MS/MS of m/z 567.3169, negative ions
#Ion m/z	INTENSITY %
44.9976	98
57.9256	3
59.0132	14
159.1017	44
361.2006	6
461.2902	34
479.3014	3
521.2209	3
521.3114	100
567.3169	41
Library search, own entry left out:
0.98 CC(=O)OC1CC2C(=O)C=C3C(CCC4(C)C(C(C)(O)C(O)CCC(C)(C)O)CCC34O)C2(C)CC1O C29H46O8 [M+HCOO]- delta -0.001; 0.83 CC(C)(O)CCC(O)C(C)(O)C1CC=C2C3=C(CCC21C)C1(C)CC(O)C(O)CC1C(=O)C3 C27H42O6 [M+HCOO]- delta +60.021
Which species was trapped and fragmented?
[M+HCOO]-
Candidate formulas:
C30H45ClF2N2O (-0.3 ppm), C29H46O8 (-1.1 ppm), C25H51ClN4OS2 (-1.1 ppm); 69 CHNOPSFCl formulas within 5 ppm
Elemental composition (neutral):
C29H46O8
Key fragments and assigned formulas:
521.3114 C29H45O8-, 159.1017 C8H15O3-, 44.9976 CHO2-
What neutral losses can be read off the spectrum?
CH2O2 (formic acid from the adduct) to 521.3114
Structural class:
Lipids and lipid-like molecules > Steroids and steroid derivatives
NP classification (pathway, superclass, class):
Terpenoids > Steroids
Can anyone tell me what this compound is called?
2-O-Acetyl-20-hydroxyecdysone
Candidate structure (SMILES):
CC(=O)OC1CC2(C)C(CC1O)C(=O)C=C1C2CCC2(C)C(C(C)(O)C(O)CCC(C)(C)O)CCC12O
Detected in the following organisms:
Rhaponticum carthamoides
Instrument:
Orbitrap ID-X
CE:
20% (normalized)
